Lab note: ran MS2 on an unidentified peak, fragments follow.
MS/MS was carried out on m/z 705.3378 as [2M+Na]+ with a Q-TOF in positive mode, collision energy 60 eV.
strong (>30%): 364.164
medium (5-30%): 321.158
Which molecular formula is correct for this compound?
C19H23N3O3
Structural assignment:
COc1ccc2cc(CNC(=O)C3CCCN(C(N)=O)C3)ccc2c1
Compound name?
N3-[(6-methoxynaphthalen-2-yl)methyl]piperidine-1,3-dicarboxamide
